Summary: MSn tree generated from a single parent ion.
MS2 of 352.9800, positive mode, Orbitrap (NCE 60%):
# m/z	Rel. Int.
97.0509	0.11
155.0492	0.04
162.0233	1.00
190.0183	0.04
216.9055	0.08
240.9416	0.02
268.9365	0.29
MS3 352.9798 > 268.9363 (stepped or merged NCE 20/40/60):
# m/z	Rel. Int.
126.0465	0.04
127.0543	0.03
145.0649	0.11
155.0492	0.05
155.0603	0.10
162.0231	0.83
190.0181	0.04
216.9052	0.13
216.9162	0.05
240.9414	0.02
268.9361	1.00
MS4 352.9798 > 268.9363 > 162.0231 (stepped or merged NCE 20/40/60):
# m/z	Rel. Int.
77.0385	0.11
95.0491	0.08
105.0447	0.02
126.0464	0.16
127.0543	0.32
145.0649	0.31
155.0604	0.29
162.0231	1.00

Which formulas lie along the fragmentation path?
C13H11BrClN4O+ -(C2H4N4)-> C11H7BrClO+ -(CBrO)-> C10H7Cl+
adduct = [M+H]+
formula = C13H10BrClN4O
smiles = Clc1cc(Br)ccc1-c1ccc(CNc2ncn[nH]2)o1
